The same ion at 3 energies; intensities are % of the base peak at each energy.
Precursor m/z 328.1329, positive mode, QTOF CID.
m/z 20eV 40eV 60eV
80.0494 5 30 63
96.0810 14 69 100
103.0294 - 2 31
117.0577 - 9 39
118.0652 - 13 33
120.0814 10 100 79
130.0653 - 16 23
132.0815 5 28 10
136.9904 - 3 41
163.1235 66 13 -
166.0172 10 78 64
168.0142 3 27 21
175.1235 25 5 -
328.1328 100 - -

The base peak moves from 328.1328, C17H19ClN5+, at the lowest energy to 96.0810, C6H10N+, at the highest.
1. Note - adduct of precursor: [M+H]+
2. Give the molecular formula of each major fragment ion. 175.1235 C11H15N2+; 166.0172 C7H5ClN3+; 163.1235 C10H15N2+; 136.9904 C6H2ClN2+; 132.0815 C9H10N+; 130.0653 C9H8N+; 120.0814 C8H10N+; 118.0652 C8H8N+
3. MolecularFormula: C17H18ClN5
4. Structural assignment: CN1CCC(CNc2ncc(C#N)cc2Cl)C1c1cccnc1
5. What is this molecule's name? 5-chloro-6-({[(2R,3S)-1-methyl-2-(pyridin-3-yl)pyrrolidin-3-yl]methyl}amino)pyridine-3-carbonitrile
